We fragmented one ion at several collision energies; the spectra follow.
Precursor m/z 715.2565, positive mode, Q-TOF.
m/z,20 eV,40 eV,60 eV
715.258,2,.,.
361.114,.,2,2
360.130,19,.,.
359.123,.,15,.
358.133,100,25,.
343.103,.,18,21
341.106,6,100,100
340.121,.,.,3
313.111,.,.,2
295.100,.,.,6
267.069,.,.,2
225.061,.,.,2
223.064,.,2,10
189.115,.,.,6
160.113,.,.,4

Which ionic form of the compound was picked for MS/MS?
[2M+H]+
Major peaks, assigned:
223.064 C11H12ClN2O+
Empirical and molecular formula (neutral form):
C19H20ClN3O2
Which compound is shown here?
2-chloro-5-{[1-(2-methylphenyl)-2-oxopiperidin-3-yl]amino}benzamide
Give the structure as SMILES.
C(N)(=O)c1cc(NC2CCCN(c3ccccc3C)C2=O)ccc1Cl
